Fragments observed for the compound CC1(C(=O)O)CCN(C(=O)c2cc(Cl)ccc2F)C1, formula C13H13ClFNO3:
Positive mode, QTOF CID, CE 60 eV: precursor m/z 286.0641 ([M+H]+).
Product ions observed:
Large, > 30 %: 128.9909 [C6H3ClF+]; 156.9895; 108.9848
Medium, 5–30 %: 74.0164
Small, ≤ 5 %: 94.0223 [C6H3F+]; 93.0145 [C6H2F+]
